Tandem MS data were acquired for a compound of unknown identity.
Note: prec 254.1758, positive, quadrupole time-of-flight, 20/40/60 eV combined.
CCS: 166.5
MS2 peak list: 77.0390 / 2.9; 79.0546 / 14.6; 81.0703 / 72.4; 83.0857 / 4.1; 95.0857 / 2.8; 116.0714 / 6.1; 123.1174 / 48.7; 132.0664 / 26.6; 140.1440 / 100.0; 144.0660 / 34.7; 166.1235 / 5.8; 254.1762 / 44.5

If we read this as [M+H]+, the neutral should be 254.1758 - 1.0073 = 253.1685 Da.
Within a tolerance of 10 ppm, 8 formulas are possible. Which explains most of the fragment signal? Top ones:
C14H23NO3 +2.9 ppm, 100%
C12H25F2NS +3.7 ppm, 44%
C12H20FN5 -6.9 ppm, 77%
In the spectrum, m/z 144.0660 is attributed to C6H10NO3+ from C14H23NO3, which C12H20FN5 cannot reproduce.
C14H23NO3 (+2.9 ppm, RDBE 4) gives the best fit to the product ions.
Candidate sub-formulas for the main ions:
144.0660 C6H10NO3+, loss of C8H14
140.1440 C9H18N+, loss of C5H6O3
132.0664 C5H10NO3+, loss of C9H14
123.1174 C9H15+, loss of C5H9NO3
116.0714 C5H10NO2+, loss of C9H14O
81.0703 C6H9+, loss of C8H15NO3
79.0546 C6H7+, loss of C8H17NO3
Possible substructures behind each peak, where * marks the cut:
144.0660 *C(*)NC(=O)C1(O)CCOC1
140.1440 *NC1CC1C1CCCCC1
132.0664 *NC(=O)C1(O)CCOC1
123.1174 *C1CC1C1CCCCC1
Match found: C14H23NO3 / O=C(NC1CC1C1CCCCC1)C1(O)CCOC1
